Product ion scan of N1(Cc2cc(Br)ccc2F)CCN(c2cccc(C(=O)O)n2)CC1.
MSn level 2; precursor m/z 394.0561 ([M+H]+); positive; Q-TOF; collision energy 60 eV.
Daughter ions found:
strong (>30%): 186.956
medium (5-30%): 78.034 93.045 107.030 108.037 119.061 121.076 165.066 191.082
weak (<5%): 105.045 106.052 118.066 121.041 122.053 133.076 145.076 160.087 227.983
CCS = 180.5
